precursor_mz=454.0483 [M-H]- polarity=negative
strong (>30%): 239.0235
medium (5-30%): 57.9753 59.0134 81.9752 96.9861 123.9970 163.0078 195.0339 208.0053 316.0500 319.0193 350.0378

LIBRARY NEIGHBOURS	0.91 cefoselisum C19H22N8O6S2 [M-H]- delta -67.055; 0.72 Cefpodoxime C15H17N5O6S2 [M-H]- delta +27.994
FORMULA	C16H17N5O7S2
FRAGMENTS	163.0078 C6H3N4S-; 123.9970 C4H2N3S-; 59.0134 C2H3O2-
CLASS	Beta lactams
NP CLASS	Amino acids and Peptides > β-lactams > Cephalosporins
SMILES	Nc1nc(C(=NOC)C(=O)NC2C(=O)N3C(C(=O)O)=C(COC(C)=O)CSC23)cs1
NAME	cefotaxime
REPORTED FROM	Melodinus khasianus, Melodinus cochinchinensis
INSTRUMENT	Orbitrap ID-X
COLLISION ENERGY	stepped or merged NCE 15/20/60
